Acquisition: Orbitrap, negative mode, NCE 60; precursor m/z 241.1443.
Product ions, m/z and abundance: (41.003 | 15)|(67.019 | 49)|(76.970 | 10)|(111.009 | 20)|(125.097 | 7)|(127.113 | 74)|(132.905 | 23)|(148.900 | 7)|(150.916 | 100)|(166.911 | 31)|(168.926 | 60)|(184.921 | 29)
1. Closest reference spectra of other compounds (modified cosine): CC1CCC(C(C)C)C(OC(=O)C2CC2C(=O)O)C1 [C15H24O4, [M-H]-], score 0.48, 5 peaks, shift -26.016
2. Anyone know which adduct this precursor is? [M-H]-
3. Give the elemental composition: C13H22O4
